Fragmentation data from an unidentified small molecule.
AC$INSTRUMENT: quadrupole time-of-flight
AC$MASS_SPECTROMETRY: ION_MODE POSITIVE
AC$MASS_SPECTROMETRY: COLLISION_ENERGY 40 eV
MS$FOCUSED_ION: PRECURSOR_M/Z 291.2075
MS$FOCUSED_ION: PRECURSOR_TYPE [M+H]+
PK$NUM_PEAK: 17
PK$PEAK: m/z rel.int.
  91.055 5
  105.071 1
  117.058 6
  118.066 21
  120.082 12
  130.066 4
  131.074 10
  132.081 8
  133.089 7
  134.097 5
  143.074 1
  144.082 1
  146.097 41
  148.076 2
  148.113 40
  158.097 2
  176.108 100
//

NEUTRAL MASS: 290.1994
PRECURSOR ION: C17H27N2O2+
FRAGMENTS: 176.108 C11H14NO+; 148.113 C10H14N+; 146.097 C10H12N+; 133.089 C9H11N+; 132.081 C9H10N+; 131.074 C9H9N+; 120.082 C8H10N+; 118.066 C8H8N+
DIAGNOSTIC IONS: 91.055 = benzyl/tropylium
FORMULA: C17H26N2O2
RDBE: 6
GROUPS: alcohol; secondary amine; aniline nitrogen; benzene ring; morpholine
SMILES: OC1CCC(NCc2ccccc2N2CCOCC2)CC1
